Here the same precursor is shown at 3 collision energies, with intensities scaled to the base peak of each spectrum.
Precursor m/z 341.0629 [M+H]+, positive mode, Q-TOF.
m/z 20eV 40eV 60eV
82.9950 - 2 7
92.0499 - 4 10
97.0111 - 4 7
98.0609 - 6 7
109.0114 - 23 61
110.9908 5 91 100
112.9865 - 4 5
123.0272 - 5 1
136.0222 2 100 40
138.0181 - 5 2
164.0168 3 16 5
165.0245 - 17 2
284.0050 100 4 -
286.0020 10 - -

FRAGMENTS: 284.0050 C11H10NO4S2+; 165.0245 C8H7NOS+; 164.0168 C8H6NOS+; 136.0222 C7H6NS+
FORMULA: C14H16N2O4S2
SMILES: CC(C(=O)NC1CC1)S(=O)(=O)Cc1cc(-c2cccs2)on1
